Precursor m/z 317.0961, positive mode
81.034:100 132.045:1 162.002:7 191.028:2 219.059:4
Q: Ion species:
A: [M+H]+
Q: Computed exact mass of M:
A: 316.0882
Q: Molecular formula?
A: C16H16N2O3S
Q: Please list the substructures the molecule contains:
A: alcohol, thioether, benzene ring, furan, pyrimidine
Q: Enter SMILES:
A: O=c1c2ccccc2nc(SCCCO)n1Cc1ccco1
Q: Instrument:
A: Bruker timsTOF Pro 2
Q: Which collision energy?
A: 40 eV
Q: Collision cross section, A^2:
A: 167.7
